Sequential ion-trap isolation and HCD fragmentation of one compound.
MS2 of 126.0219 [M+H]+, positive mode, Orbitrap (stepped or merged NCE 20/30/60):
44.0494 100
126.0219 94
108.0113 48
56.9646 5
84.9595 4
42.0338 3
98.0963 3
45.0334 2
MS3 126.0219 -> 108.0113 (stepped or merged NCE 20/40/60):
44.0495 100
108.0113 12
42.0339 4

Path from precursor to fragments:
C2H8NO3S+ -(H2O)-> C2H6NO2S+
Best-fit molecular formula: C2H7NO3S. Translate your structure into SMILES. NCCS(=O)(=O)O. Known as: taurine.
